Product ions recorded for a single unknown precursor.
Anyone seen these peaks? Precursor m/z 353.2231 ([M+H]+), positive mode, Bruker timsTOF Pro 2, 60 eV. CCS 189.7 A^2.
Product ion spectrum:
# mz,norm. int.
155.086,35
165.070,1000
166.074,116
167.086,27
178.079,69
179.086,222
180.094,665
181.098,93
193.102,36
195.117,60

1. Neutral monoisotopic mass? 352.2151
2. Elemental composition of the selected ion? C22H29N2O2+
3. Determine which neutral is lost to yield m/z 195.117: C7H14N2O2
4. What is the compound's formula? C22H28N2O2
5. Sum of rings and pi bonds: 10
6. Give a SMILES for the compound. c1cc(C)cc(C(NC(=O)N2CCCC(CO)C2)c2cccc(C)c2)c1
